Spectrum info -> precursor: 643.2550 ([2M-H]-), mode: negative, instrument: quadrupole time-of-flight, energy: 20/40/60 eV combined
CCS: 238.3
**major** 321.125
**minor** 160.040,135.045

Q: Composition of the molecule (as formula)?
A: C19H18N2O3
Q: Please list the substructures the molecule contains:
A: amide, phenol, benzene ring, indole, morpholine
Q: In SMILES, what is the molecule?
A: O=C(c1cccc2[nH]ccc12)N1CCOC(c2cccc(O)c2)C1
